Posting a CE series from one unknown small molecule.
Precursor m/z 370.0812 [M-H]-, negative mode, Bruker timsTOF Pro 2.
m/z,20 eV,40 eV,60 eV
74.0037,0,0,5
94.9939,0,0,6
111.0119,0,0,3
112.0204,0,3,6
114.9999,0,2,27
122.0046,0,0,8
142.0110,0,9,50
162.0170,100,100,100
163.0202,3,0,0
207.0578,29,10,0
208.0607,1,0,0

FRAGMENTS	207.0578 C10H8FN2O2-, 162.0170 C6H3F3NO-, 142.0110 C6H2F2NO-
FORMULA	C16H13F4N3O3
SMILES	C(F)(F)(F)c1ccc(OC2CCN(C(=O)c3cc(F)cnc3O)C2)nc1
NAME	5-fluoro-3-(3-{[5-(trifluoromethyl)pyridin-2-yl]oxy}pyrrolidine-1-carbonyl)pyridin-2-ol
